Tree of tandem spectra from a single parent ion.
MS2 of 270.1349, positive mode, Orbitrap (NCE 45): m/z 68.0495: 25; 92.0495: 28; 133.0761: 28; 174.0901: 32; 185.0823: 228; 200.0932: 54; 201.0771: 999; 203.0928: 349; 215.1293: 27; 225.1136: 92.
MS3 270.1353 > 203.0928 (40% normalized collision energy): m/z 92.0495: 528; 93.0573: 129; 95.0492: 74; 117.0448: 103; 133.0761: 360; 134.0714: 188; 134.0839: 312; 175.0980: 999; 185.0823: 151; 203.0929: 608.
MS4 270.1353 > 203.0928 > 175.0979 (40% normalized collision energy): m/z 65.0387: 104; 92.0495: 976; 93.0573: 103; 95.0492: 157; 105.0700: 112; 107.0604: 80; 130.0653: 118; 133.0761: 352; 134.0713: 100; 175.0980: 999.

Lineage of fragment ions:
C14H16N5O+ -(C4H5N)-> C10H11N4O+ -(CO)-> C9H11N4+
ADDUCT	[M+H]+
FORMULA	C14H15N5O
SMILES	Cc1nc(NC(=O)C(C)(C)C#N)nn1-c1ccccc1
